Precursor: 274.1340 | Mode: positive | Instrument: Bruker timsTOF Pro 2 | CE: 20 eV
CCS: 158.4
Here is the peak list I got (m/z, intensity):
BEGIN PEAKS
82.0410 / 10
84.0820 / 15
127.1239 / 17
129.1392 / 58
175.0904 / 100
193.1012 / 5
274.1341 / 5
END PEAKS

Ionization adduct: [M+H]+
Mass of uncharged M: 273.1259
Composition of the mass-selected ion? C10H20N5O2S+
What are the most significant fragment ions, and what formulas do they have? 193.1012 C7H17N2O2S+; 175.0904 C7H15N2OS+; 129.1392 C7H17N2+; 127.1239 C7H15N2+; 84.0820 C5H10N+; 82.0410 C3H4N3+
Write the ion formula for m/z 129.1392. C7H17N2+
Identify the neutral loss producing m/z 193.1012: C3H3N3
Fingerprint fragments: 84.0820 = tetrahydropyridinium (piperidine type)
What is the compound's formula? C10H19N5O2S
Determine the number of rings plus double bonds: 4
Identify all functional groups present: tertiary amine, sulfonamide, piperidine
Best-matching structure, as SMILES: CN(C)C1CCCN(S(=O)(=O)c2cnnn2C)C1
